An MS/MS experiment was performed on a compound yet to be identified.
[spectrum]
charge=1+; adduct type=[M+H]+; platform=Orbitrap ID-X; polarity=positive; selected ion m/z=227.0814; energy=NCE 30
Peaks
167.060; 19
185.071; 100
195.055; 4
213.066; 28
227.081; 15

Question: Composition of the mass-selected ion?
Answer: C13H11N2O2+
Question: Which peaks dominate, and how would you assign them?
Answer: 213.066 C12H9N2O2+; 185.071 C11H9N2O+; 167.060 C11H7N2+
Question: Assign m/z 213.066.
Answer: C12H9N2O2+
Question: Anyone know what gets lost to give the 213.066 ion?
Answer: CH2
Question: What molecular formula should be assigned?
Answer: C13H10N2O2
Question: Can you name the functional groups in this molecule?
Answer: ester; methoxy; benzene ring; pyridine; indole
Question: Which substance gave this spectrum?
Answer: Methyl 9H-pyrido(3,4-b)indole-1-carboxylate
Question: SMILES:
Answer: COC(=O)c1nccc2c1[nH]c1ccccc12
Question: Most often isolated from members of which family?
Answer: Simaroubaceae
